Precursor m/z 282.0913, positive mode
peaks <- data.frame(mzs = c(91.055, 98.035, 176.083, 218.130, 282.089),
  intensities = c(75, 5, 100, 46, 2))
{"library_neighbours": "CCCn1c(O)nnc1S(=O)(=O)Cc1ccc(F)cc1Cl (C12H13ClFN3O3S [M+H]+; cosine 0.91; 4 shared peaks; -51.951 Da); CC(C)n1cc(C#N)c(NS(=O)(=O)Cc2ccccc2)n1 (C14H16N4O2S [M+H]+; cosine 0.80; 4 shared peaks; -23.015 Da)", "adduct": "[M+H]+", "formula": "C12H15N3O3S", "fragments": "98.035 C3H4N3O+, 91.055 C7H7+", "smiles": "CCCn1c(O)nnc1S(=O)(=O)Cc1ccccc1", "instrument": "Bruker timsTOF Pro 2", "collision_energy": "20 eV", "ccs": "156.9"}
